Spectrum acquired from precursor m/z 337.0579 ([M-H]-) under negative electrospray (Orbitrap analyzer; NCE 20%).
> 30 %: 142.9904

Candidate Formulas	C9H15F4N2O5P (-0.9 ppm), C13H14ClF3N2O3 (+2.0 ppm), C11H11ClN8O3 (+2.7 ppm), C17H11FN4OS (+4.2 ppm); 52 CHNOPSFCl formulas within 5 ppm
Formula	C13H14ClF3N2O3
Groups	urea, benzene ring, trifluoromethyl, aryl chloride
Smiles	CCC(C)NC(=O)NC1(C(F)(F)F)Oc2ccc(Cl)cc2O1
